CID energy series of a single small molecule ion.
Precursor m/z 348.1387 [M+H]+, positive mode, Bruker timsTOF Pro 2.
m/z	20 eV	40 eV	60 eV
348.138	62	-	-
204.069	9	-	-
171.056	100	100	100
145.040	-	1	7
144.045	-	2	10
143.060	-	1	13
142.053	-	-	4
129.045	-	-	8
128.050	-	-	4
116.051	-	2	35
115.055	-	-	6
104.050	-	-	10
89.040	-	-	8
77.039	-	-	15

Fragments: 171.056 C10H7N2O+, 143.060 C9H7N2+, 77.039 C6H5+
Formula: C17H21N3O3S
Smiles: CS(=O)(=O)CC1CCCN(C(=O)c2cnn(-c3ccccc3)c2)C1
Name: 3-(methanesulfonylmethyl)-1-(1-phenyl-1H-pyrazole-4-carbonyl)piperidine
